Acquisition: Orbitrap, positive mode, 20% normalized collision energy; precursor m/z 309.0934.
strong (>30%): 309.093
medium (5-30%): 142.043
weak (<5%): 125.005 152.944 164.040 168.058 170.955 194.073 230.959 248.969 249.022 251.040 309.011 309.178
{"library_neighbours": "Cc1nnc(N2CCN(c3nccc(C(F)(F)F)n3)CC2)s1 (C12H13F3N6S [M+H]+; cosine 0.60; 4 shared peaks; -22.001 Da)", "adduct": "[M+H]+", "formula": "C14H17ClN4S", "precursor_ion": "C14H18ClN4S+", "fragments": "142.043 C5H8N3S+", "groups": "aniline nitrogen; benzene ring; piperazine; aryl chloride", "smiles": "Cc1nsc(N2CCN(c3cc(Cl)ccc3C)CC2)n1"}
